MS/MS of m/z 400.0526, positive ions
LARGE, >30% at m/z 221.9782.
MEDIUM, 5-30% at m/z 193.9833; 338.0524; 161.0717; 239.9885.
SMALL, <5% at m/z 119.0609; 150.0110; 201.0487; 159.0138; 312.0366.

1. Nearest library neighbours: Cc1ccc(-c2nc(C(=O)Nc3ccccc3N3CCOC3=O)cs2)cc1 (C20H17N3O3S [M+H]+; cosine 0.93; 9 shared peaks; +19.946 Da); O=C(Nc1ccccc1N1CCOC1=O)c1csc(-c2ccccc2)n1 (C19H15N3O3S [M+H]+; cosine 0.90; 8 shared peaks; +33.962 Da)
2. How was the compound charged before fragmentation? [M+H]+
3. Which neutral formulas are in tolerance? C19H14ClN3O3S (+2.2 ppm), C10H19F2NO9S2 (-4.0 ppm), C11H17F4NO6S2 (+5.0 ppm), C11H12ClF6N3O4 (+8.2 ppm); 213 CHNOPSFCl formulas within 10 ppm
4. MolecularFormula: C19H14ClN3O3S
5. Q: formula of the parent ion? C19H15ClN3O3S+
6. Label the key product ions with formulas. 338.0524 C18H13ClN3S+, 221.9782 C10H5ClNOS+, 193.9833 C9H5ClNS+, 161.0717 C9H9N2O+, 119.0609 C7H7N2+
7. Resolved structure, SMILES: C1CN(c2ccccc2NC(=O)c2csc(-c3cccc(Cl)c3)n2)C(=O)O1
8. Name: 2-(3-chlorophenyl)-N-[2-(2-oxo-1,3-oxazolidin-3-yl)phenyl]-1,3-thiazole-4-carboxamide
9. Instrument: Bruker timsTOF Pro 2
10. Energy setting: 40 eV
11. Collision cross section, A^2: 187.5
